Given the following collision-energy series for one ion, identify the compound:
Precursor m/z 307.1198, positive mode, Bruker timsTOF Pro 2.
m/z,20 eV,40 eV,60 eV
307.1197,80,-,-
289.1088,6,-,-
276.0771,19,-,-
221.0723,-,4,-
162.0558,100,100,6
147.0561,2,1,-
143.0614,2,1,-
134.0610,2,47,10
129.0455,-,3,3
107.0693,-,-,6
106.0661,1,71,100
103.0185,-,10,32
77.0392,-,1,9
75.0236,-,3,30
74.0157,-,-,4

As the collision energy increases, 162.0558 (C9H8NO2+) gives way to 106.0661 (C7H8N+) as the dominant ion.
1. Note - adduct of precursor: [M+H]+
2. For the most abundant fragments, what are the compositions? 276.0771 C16H10N3O2+, 162.0558 C9H8NO2+, 134.0610 C8H8NO+, 106.0661 C7H8N+, 103.0185 C7H3O+, 75.0236 C6H3+
3. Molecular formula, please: C17H14N4O2
4. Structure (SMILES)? CNC(=O)c1cccc(C(=O)Nc2cnc3ccccc3n2)c1
